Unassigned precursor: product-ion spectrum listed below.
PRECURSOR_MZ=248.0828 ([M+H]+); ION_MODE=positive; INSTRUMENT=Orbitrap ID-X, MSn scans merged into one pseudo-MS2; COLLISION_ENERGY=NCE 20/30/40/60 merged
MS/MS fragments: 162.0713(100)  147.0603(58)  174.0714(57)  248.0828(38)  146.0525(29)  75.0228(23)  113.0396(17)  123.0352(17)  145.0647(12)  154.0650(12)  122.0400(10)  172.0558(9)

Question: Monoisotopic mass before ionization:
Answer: 247.0757
Question: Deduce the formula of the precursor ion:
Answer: C12H11FN3O2+
Question: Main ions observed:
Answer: 75.0228 C6H3+
Question: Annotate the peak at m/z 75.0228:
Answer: C6H3+
Question: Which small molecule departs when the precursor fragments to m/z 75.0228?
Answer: C6H8FN3O2
Question: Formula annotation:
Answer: C12H10FN3O2
Question: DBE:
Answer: 9
Question: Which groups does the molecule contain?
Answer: carboxylic acid; benzene ring; aryl fluoride
Question: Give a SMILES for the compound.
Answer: O=C(O)c1nnn(-c2ccc(F)cc2)c1C1CC1
